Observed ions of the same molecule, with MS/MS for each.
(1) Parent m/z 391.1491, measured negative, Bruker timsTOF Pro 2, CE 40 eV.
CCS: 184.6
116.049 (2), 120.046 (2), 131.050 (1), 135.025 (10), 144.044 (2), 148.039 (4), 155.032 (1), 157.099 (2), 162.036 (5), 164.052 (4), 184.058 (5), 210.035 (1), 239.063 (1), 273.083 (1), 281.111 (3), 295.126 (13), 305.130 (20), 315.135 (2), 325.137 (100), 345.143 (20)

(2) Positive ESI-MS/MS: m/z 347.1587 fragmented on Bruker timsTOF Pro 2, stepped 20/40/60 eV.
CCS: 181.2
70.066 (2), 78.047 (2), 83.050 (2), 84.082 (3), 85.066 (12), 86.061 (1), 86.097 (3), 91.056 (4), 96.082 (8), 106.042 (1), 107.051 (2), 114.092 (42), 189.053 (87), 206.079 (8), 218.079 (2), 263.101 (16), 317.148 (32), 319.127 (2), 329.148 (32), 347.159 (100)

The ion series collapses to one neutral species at 346.1509 from 391.1491 as [M+HCOO]-, 346.1514 from 347.1587 as [M+H]+.
- State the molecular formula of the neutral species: C16H21F3N2O3
- Which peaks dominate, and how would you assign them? from the [M+H]+ precursor, 329.148 C16H20F3N2O2+, 317.148 C15H20F3N2O2+, 263.101 C11H14F3N2O2+, 189.053 C9H8F3O+, 114.092 C6H12NO+
- What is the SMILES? c1ccc(CNC(=O)CNC2CCOC2C)cc1OCC(F)(F)F
